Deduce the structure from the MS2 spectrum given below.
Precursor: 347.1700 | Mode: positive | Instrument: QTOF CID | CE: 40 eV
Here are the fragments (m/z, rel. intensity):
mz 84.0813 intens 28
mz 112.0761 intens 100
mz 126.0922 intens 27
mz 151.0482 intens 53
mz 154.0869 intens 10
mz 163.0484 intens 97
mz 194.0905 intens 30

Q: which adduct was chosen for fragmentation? [M+H]+. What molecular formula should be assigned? C15H21F3N4O2. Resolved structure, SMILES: CC(=O)N1CCCC(C(=O)N(C)Cc2nccn2CC(F)(F)F)C1. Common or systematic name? 1-acetyl-N-methyl-N-{[1-(2,2,2-trifluoroethyl)-1H-imidazol-2-yl]methyl}piperidine-3-carboxamide.
